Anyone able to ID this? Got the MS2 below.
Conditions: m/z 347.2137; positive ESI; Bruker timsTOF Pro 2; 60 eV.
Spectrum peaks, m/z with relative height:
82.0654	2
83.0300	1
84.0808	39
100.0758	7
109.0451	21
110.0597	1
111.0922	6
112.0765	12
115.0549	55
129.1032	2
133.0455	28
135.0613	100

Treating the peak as [M+H]+ leaves a neutral of 347.2137 - 1.0073 = 346.2064 Da.
At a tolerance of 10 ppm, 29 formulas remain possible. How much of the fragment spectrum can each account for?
C20H27FN2O2 +2.2 ppm, 100%
C13H24F2N8O +6.7 ppm, 70%
C15H25F3N6 -8.2 ppm, 62%
C25H27F -9.4 ppm, 75%
C16H23FN8 +10.0 ppm, 92%
m/z 112.0765: C6H10NO+ (C20H27FN2O2); unassigned (C16H23FN8).
The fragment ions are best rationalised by C20H27FN2O2 (delta +2.2 ppm, RDBE 8).
Working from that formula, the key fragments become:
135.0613 C9H8F+, loss of C11H20N2O2
133.0455 C9H6F+, loss of C11H22N2O2
112.0765 C6H10NO+, loss of C14H18FNO
111.0922 C6H11N2+, loss of C14H17FO2
109.0451 C7H6F+, loss of C13H22N2O2; fluorobenzyl
100.0758 C5H10NO+, loss of C15H18FNO
84.0808 C5H10N+, loss of C15H18FNO2; tetrahydropyridinium (piperidine type)
Fragment-to-structure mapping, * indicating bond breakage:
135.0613 *C1CCc2c(F)cccc21
133.0455 *C1CCc2c(F)cccc21
109.0451 *Cc1c(*)cccc1F
100.0758 *N(*)C(=O)C(C)(C)C
Identified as 1-(2,2-dimethylpropanoyl)-N-(4-fluoro-2,3-dihydro-1H-inden-1-yl)piperidine-3-carboxamide (C20H27FN2O2); SMILES: CC(C)(C)C(=O)N1CCCC(C(=O)NC2CCc3c(F)cccc32)C1
